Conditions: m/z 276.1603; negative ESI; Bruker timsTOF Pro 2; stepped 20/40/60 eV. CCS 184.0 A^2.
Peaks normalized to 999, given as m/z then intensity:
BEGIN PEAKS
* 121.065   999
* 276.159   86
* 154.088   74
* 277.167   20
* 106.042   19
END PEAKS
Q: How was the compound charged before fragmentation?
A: [M-H]-
Q: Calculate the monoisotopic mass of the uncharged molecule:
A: 277.1678
Q: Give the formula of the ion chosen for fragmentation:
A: C16H22NO3-
Q: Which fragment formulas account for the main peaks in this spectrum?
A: 154.088 C8H12NO2-, 121.065 C8H9O-
Q: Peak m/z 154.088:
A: C8H12NO2-
Q: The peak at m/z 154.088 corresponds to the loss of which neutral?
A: C8H10O
Q: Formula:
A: C16H23NO3
Q: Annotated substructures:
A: carboxylic acid; tertiary amine; benzene ring; piperidine
Q: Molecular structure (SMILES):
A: Cc1ccc(C)c(OC2CCN(CCC(=O)O)CC2)c1
